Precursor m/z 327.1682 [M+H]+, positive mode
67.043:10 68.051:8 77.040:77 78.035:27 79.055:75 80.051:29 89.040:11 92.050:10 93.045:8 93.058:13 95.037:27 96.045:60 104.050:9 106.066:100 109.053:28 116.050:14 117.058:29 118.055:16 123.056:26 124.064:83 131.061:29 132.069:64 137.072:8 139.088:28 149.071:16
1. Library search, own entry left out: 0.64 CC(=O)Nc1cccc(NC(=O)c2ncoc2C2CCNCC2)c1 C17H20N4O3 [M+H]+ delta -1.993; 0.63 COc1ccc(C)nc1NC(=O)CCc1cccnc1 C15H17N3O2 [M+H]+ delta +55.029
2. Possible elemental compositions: C12H27FN4OS2 (-0.3 ppm), C15H18N8O (+1.7 ppm), C7H19F5N8O (+2.2 ppm), C10H24FN6O3P (-6.8 ppm), C14H30O4S2 (+7.3 ppm); 39 CHNOPSFCl formulas within 10 ppm
3. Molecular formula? C15H18N8O
4. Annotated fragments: 132.069 C8H8N2+, 106.066 C7H8N+, 96.045 C5H6NO+
5. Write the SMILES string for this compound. CN(C)c1ncccc1OC1CCN(c2ccc3nnnn3n2)C1
6. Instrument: Bruker timsTOF Pro 2
7. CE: 60 eV
8. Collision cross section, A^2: 166.1
